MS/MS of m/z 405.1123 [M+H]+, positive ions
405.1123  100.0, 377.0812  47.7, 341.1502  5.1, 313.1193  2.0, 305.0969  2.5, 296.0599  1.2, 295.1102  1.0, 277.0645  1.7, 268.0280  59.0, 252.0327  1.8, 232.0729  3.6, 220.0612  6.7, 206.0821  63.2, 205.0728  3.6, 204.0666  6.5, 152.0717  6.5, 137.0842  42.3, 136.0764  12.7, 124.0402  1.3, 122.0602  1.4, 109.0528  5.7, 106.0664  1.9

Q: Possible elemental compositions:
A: C19H20N2O6S (+2.0 ppm), C28H17FS (+3.8 ppm), C12H14F6N6O3 (+4.6 ppm); 204 CHNOPSFCl formulas within 10 ppm
Q: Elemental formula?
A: C19H20N2O6S
Q: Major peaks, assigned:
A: 377.0812 C17H17N2O6S+; 268.0280 C11H10NO5S+; 206.0821 C11H12NO3+; 137.0842 C8H11NO+; 136.0764 C8H10NO+
Q: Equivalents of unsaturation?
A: 11
Q: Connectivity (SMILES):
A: CCOc1cccc(NS(=O)(=O)c2ccc(N3CC(C(=O)O)CC3=O)cc2)c1
Q: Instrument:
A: Bruker timsTOF Pro 2
Q: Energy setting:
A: 20 eV
Q: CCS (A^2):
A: 192.0
